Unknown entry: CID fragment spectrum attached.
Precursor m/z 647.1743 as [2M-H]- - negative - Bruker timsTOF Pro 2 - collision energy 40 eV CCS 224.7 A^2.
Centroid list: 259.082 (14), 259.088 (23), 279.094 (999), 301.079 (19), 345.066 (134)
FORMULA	C18H13FN2O3
SMILES	O=C(O)Cc1cccc(NC(=O)c2cc(F)cc3cccnc23)c1
NAME	2-[3-(6-fluoroquinoline-8-amido)phenyl]acetic acid
